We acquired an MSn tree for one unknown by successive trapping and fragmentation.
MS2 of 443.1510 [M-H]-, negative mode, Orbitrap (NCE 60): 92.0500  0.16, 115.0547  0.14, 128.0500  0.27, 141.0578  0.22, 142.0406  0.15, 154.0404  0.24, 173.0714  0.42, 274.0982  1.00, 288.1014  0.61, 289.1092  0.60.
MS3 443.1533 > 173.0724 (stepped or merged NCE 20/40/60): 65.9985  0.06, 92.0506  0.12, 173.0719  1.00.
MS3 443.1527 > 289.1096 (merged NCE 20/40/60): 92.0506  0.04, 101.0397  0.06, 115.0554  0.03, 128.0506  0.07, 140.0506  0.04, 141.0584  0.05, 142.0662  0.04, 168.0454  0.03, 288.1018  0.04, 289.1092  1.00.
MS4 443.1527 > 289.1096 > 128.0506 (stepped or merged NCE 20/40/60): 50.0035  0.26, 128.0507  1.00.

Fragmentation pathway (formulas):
C25H20FN4O3- -(C15H11FN2O2)-> C10H9N2O-
C25H20FN4O3- -(C8H7FO2)-> C17H13N4O-
{"formula": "C25H21FN4O3", "smiles": "c1ccccc1-n1[nH]c(C)c(C(=NNC(=O)c2cccc(OC)c2)c2ccccc2F)c1=O"}
